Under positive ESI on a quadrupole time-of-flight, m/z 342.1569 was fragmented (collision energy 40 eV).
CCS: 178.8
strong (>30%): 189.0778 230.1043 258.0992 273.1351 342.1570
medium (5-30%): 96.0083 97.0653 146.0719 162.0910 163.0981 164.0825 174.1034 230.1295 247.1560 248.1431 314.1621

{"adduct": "[M+H]+", "formula": "C17H19N5O3", "smiles": "Cc1c(C)n(CC2CCCO2)c2ncnc(NC(=O)c3cocn3)c12"}
